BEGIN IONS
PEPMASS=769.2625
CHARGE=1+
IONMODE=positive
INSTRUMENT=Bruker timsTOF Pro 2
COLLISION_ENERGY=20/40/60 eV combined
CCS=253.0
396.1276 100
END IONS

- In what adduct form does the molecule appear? [2M+Na]+
- So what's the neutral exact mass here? 373.1362
- What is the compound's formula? C15H18F3N5O3
- Best-matching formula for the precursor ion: C30H36F6N10NaO6+
